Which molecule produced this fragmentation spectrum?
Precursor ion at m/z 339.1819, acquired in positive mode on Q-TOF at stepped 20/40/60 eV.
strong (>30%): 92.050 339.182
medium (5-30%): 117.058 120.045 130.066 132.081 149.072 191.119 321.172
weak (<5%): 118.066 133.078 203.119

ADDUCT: [M+H]+
FORMULA: C19H22N4O2
SMILES: CCN1C(=O)CC(CNC(=O)c2cccc(C)n2)C1c1cccnc1
